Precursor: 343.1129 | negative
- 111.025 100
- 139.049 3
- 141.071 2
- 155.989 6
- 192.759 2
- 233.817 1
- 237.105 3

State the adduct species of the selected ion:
[M-H]-
What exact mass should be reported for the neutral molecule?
344.1206
Assigned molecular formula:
C15H21FN2O4S
The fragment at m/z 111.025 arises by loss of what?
C9H16N2O3S
Index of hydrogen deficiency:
6
Structural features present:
sulfone; urea; benzene ring; aryl fluoride
Structure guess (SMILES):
CC(CNC(=O)N1CCS(=O)(=O)CC1C)Oc1ccccc1F
Which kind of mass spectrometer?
Bruker timsTOF Pro 2
Energy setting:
20/40/60 eV combined
CCS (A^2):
189.1
